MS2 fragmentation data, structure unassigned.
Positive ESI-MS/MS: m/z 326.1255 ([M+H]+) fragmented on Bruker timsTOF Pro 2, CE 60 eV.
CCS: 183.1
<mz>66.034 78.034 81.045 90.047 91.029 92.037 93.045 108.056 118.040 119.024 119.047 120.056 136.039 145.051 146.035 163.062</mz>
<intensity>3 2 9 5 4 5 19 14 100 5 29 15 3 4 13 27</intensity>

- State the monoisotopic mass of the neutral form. 325.1175
- Ion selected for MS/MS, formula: C16H16N5O3+
- Major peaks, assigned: 163.062 C7H7N4O+, 146.035 C7H4N3O+, 145.051 C7H5N4+, 120.056 C6H6N3+, 119.024 C6H3N2O+, 118.040 C6H4N3+
- formula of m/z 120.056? C6H6N3+
- Neutral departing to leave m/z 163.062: C9H9NO2
- Candidate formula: C16H15N5O3
- How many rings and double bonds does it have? 12
- Functional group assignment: amide; nitro; benzene ring; pyridine
- 2D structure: [N+](=O)([O-])c1cccc(C(CC)NC(=O)c2ccc3nncn3c2)c1
